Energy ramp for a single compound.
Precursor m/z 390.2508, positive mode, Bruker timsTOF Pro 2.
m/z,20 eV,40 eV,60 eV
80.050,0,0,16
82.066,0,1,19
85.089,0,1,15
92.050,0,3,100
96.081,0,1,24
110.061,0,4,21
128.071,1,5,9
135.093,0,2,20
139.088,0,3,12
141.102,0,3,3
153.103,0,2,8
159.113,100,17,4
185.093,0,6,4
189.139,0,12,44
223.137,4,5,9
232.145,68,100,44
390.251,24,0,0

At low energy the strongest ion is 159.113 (C7H15N2O2+), but at high energy 92.050 (C6H6N+) outgrows it.
1. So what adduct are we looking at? [M+H]+
2. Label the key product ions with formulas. 232.145 C13H18N3O+, 189.139 C12H17N2+, 159.113 C7H15N2O2+, 139.088 C7H11N2O+, 135.093 C8H11N2+, 110.061 C6H8NO+, 96.081 C6H10N+, 92.050 C6H6N+
3. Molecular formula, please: C20H31N5O3
4. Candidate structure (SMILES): CNC(=O)CC1CN(C(=O)NCC2CCN(Cc3ccncc3)CC2)CC1O
